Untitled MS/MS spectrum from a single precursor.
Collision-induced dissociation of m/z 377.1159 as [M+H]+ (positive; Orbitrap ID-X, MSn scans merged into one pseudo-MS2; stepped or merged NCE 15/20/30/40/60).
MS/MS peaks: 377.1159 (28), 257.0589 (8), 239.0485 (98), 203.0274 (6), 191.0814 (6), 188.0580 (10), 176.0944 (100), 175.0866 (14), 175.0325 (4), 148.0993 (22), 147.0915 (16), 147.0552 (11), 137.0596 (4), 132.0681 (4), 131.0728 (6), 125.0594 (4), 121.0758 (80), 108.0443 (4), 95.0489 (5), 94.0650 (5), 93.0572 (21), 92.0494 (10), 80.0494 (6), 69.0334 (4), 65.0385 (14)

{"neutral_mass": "376.1093", "fragments": "239.0485 C10H11N2O3S+; 176.0944 C10H12N2O+; 121.0758 C7H9N2+", "formula": "C18H20N2O5S", "rdbe": "10", "groups": "lactam; methoxy; aniline nitrogen; sulfonamide; benzene ring", "smiles": "COc1ccc(OC)c(S(=O)(=O)Nc2cccc(N3CCCC3=O)c2)c1"}
